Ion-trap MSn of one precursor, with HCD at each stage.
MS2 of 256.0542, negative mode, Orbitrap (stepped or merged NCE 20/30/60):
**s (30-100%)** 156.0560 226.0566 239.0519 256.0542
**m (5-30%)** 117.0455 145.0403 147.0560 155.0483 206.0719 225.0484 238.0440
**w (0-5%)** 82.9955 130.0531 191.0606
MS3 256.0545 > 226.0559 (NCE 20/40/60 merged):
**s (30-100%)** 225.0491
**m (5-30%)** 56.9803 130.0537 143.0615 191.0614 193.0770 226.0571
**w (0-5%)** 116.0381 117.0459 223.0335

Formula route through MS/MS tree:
C13H10N3OS- -(NO)-> C13H10N2S-
- Give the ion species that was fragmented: [M-H]-
- What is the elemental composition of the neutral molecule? C13H11N3OS
- What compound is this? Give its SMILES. ON=C(Cc1nc2ccccc2[nH]1)c1cccs1
